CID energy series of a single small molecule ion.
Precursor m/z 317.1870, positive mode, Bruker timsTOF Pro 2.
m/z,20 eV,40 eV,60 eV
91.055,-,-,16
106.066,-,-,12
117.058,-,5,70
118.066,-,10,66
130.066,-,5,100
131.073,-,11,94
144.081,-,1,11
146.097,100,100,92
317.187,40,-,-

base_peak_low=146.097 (C10H12N+); base_peak_high=130.066 (C9H8N+)
Adduct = [M+H]+
Fragments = 146.097 C10H12N+, 144.081 C10H10N+, 131.073 C9H9N+, 130.066 C9H8N+, 118.066 C8H8N+, 117.058 C8H7N+, 106.066 C7H8N+, 91.055 C7H7+
Formula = C18H24N2O3
Smiles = COC(=O)C1CCN(C(=O)CN2c3ccccc3CC2C)CC1
